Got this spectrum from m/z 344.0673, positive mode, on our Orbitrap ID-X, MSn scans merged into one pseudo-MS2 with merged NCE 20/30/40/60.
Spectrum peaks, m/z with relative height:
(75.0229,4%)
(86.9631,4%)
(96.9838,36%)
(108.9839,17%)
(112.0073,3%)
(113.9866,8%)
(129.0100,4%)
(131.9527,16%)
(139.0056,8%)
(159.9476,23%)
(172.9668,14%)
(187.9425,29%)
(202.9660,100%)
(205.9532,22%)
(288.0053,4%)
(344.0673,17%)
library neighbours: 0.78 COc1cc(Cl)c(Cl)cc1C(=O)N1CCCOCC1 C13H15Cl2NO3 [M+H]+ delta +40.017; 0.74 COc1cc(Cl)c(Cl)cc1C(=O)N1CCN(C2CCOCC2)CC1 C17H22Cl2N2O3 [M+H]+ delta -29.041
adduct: [M+H]+
candidate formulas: C13H15Cl2N5O2 (-0.7 ppm), C12H23ClNO2PS2 (+1.1 ppm), C12H6F5N7 (-1.3 ppm), C16H16ClF2NOS (-2.6 ppm); 47 CHNOPSFCl formulas within 5 ppm
formula: C13H15Cl2N5O2
precursor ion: C13H16Cl2N5O2+
fragments: 202.9660 C8H5Cl2O2+, 187.9425 C7H2Cl2O2+, 159.9476 C6H2Cl2O+
smiles: CCCCn1nnc(NC(=O)c2cc(Cl)cc(Cl)c2OC)n1
